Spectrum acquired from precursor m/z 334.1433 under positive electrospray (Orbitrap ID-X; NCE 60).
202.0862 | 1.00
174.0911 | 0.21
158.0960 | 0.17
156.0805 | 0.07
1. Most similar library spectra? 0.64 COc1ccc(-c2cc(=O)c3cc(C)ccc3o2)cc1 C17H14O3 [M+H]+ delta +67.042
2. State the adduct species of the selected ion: [M+H]+
3. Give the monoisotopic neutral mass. 333.1365
4. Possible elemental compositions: C11H25F2N3O2S2 (+1.2 ppm), C21H19NO3 (-1.4 ppm), C14H16FN7O2 (+3.2 ppm), C14H19N7OS (-3.5 ppm), C18H20FNO4 (-4.8 ppm); 27 CHNOPSFCl formulas within 5 ppm
5. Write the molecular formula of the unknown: C21H19NO3
6. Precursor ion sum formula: C21H20NO3+
7. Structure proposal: c1cccc(C(=O)C(C)OC(=O)c2cc(C)nc3ccc(C)cc23)c1
